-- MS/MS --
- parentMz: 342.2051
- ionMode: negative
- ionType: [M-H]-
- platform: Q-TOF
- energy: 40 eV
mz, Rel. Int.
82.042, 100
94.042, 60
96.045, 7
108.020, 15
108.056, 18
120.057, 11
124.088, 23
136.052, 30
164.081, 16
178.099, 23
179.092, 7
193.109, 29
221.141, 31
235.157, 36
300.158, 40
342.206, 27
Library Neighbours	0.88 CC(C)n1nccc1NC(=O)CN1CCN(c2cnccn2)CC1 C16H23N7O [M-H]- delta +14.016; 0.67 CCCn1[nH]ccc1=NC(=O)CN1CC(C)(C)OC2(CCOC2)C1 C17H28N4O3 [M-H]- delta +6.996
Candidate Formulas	C17H25N7O (+0.9 ppm), C14H31F2N3O2S (+5.5 ppm), C19H31F2NS (-6.3 ppm), C17H30FN3OS (+8.8 ppm); 24 CHNOPSFCl formulas within 10 ppm
Formula	C17H25N7O
Precursor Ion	C17H24N7O-
Fragments	300.158 C14H18N7O-, 94.042 C4H4N3-, 82.042 C3H4N3-
Smiles	CC(C(=O)Nc1ccnn1C(C)C)N1CCN(c2cnccn2)CC1
